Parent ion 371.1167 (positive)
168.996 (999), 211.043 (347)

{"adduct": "[M+H]+", "formula": "C18H18N4O3S", "fragments": "211.043 C10H11O3S+; 168.996 C7H5O3S+", "groups": "amide; sulfone; benzene ring", "smiles": "CC(C)S(=O)(=O)c1ccccc1C(=O)Nc1cccc(-c2ncn[nH]2)c1", "instrument": "Orbitrap ID-X", "collision_energy": "20% (normalized)"}
